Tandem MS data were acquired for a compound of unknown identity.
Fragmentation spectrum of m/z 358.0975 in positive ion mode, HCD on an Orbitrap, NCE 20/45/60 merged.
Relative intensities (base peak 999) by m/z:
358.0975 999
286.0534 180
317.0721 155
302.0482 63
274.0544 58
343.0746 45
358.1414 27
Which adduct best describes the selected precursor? [M+H]+. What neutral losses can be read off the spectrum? CH3 (a methyl radical) to 343.0746. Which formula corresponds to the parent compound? C16H12F5N3O. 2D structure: COc1ccc(-c2c(C)nn3c(C(F)(F)F)cc(C)nc23)c(F)c1F.
